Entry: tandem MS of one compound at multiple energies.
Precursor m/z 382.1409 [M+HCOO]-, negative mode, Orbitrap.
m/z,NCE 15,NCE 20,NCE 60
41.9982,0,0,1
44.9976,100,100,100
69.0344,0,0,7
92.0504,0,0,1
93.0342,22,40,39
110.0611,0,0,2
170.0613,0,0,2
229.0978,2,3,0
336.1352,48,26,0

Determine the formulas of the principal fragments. 336.1352 C19H18N3O3-, 93.0342 C6H5O-
Candidate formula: C19H19N3O3
Compound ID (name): 2-(3,5-DIMETHYL-1,2-OXAZOL-4-YL)-N-[(2-PHENOXYPYRIDIN-3-YL)METHYL]ACETAMIDE
Report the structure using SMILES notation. Cc1noc(C)c1CC(=O)NCc1cccnc1Oc1ccccc1
